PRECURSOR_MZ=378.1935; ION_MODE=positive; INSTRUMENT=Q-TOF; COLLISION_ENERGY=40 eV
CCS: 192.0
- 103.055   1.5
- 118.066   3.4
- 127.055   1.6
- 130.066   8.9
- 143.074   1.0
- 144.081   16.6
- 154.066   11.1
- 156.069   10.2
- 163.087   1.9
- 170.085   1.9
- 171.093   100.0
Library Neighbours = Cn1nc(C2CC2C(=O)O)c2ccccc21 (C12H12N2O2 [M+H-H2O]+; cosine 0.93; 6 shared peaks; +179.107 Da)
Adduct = [M+H]+
Candidate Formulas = C19H28N3O3P (-1.6 ppm), C21H23N5O2 (+2.8 ppm), C16H29FN3O4P (-4.6 ppm), C18H33ClNO3P (-6.5 ppm), C10H25F2N7O6 (+7.4 ppm); 60 CHNOPSFCl formulas within 10 ppm
Formula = C21H23N5O2
Groups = amide, benzene ring, pyridine, morpholine, pyrazole
Name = N-{[2-(3-methyl-1H-pyrazol-1-yl)phenyl]methyl}-4-(morpholin-4-yl)pyridine-2-carboxamide
Smiles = Cc1ccn(-c2ccccc2CNC(=O)c2cc(N3CCOCC3)ccn2)n1
